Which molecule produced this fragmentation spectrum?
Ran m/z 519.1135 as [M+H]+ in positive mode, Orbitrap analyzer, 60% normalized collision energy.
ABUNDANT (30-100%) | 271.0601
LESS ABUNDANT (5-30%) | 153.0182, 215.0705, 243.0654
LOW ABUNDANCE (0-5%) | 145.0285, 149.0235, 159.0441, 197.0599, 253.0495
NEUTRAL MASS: 518.1060
PRECURSOR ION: C24H23O13+
FRAGMENTS: 271.0601 C15H11O5+; 253.0495 C15H9O4+; 243.0654 C14H11O4+; 153.0182 C7H5O4+; 149.0235 C8H5O3+
DIAGNOSTIC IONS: 153.0182 = flavonoid A-ring RDA ion (1,3A+)
FORMULA: C24H22O13
RDBE: 14
CLASS: Isoflavonoid O-glycosides
NP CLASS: Shikimates and Phenylpropanoids / Isoflavonoids / Isoflavones
GROUPS: carboxylic acid, ester, phenol, alcohol, glycoside, benzene ring
SMILES: O=C(O)CC(=O)OCC1OC(Oc2cc(O)c3c(=O)c(-c4ccc(O)cc4)coc3c2)C(O)C(O)C1O
NAME: Malonylgenistin
